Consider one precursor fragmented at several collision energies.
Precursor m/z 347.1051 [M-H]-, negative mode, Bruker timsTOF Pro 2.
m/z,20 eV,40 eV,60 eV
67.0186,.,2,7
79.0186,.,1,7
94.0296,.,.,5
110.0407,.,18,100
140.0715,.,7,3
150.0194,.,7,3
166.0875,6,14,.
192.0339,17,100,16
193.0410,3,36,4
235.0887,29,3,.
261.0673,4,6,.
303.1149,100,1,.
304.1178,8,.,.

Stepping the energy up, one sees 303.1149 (C16H16FN2O3-) lose its lead to 110.0407 (C6H5FN-).
{"fragments": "303.1149 C16H16FN2O3-, 235.0887 C12H12FN2O2-, 192.0339 C9H5FN2O2-, 166.0875 C9H12NO2-, 110.0407 C6H5FN-", "formula": "C17H17FN2O5", "name": "5-({[(4-fluorophenyl)carbamoyl]methyl}(propan-2-yl)carbamoyl)furan-2-carboxylic acid", "smiles": "c1cc(F)ccc1NC(=O)CN(C(=O)c1ccc(C(=O)O)o1)C(C)C"}
